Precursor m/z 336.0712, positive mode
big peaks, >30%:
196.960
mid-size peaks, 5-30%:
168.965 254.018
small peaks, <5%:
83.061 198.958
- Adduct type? [M+H]+
- Formula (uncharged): C15H18BrN3O
- Best-matching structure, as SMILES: Cc1cc(C(=O)NCCCn2ccnc2C)ccc1Br
- Instrument: Bruker timsTOF Pro 2
- CE: 40 eV
- Collision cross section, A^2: 174.3
